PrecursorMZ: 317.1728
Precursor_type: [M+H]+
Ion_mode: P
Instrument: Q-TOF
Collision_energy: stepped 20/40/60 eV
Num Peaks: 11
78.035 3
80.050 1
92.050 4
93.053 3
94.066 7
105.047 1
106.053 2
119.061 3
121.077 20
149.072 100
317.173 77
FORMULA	C15H20N6O2
FRAGMENTS	149.072 C8H9N2O+; 121.077 C7H9N2+; 92.050 C6H6N+
SMILES	CN(C)c1ccncc1C(=O)NCC1CCC(c2ncn[nH]2)O1
